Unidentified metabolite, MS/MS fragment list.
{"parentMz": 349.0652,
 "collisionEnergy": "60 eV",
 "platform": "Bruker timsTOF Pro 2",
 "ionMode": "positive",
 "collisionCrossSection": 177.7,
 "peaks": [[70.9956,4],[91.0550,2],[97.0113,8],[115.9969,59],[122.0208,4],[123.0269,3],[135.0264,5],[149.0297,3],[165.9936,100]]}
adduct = [M+H]+
formula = C14H15F3N2OS2
smiles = OCC1CN(Cc2cnc(C(F)(F)F)s2)CC1c1ccsc1
